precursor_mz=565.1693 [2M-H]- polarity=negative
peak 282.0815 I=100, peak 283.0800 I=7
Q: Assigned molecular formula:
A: C13H17NO4S
Q: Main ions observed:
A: 282.0815 C13H16NO4S-
Q: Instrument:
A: Bruker timsTOF Pro 2
Q: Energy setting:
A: 20 eV
Q: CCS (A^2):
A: 227.1
